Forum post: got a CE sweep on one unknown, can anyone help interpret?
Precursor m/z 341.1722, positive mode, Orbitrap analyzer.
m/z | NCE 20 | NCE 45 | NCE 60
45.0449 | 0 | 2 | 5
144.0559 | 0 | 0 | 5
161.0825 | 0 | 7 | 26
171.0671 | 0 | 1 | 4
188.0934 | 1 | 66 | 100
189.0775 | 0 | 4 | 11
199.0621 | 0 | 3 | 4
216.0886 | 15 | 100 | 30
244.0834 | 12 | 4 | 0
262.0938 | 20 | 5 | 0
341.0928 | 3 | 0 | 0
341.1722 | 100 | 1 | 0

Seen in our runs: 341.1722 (C17H21N6O2+) tops the low-energy scan, 188.0934 (C9H10N5+) tops the high-energy scan.
Adduct: [M+H]+
Fragments: 244.0834 C11H10N5O2+; 216.0886 C10H10N5O+; 188.0934 C9H10N5+
Formula: C17H20N6O2
Smiles: C1CCCCC12NC(=O)c1c(C)cc(Nc3cc(N)ncn3)c(=O)n12
Name: Tomivosertib
